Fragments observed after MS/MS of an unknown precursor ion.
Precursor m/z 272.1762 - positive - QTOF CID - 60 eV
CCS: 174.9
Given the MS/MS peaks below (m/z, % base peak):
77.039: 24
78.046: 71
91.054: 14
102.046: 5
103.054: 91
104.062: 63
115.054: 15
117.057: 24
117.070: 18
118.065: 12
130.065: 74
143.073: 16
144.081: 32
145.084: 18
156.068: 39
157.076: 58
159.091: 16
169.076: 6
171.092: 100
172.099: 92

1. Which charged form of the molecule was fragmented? [M+H]+
2. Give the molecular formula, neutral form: C16H21N3O
3. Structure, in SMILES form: Cc1cc(-n2ccnc2)ccc1CN1CCOC(C)C1
4. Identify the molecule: 4-{[4-(1H-imidazol-1-yl)-2-methylphenyl]methyl}-2-methylmorpholine
